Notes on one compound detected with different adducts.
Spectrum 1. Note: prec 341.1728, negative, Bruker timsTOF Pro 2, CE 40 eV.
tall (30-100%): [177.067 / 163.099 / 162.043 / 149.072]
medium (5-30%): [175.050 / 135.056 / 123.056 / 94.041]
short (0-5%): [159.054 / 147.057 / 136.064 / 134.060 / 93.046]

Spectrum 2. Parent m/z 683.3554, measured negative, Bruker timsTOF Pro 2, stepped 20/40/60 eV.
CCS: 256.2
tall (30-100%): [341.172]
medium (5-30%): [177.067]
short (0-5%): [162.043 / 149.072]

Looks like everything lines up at 342.1801 from 341.1728 as [M-H]-, 342.1813 from 683.3554 as [2M-H]- neutral.
1. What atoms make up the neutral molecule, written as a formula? C17H22N6O2
2. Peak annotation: from the [M-H]- precursor, 177.067 C9H9N2O2-; 163.099 C8H11N4-; 149.072 C8H9N2O-; 135.056 C7H7N2O-; 94.041 C4H4N3-
3. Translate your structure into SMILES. Cc1nc(C)c(CCC(=O)N2CCN(c3ncccn3)CC2)c(=O)[nH]1
